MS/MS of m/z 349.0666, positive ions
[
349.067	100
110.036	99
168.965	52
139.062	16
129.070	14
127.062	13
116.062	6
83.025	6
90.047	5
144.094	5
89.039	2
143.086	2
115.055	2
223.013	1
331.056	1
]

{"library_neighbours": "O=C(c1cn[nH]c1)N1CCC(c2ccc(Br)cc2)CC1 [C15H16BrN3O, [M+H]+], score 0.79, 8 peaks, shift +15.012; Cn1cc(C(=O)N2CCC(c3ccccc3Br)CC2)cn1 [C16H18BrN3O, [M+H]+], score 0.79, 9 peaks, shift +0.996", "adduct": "[M+H]+", "formula": "C15H17BrN4O", "fragments": "168.965 C7H6Br+; 139.062 C5H7N4O+; 129.070 C10H9+; 127.062 C4H7N4O+; 110.036 C4H4N3O+", "groups": "amide, benzene ring, pyrrolidine, aryl bromide", "smiles": "Cn1cnc(C(=O)N2CCCC2Cc2ccc(Br)cc2)n1", "instrument": "Bruker timsTOF Pro 2", "collision_energy": "stepped 20/40/60 eV", "ccs": "164.1"}
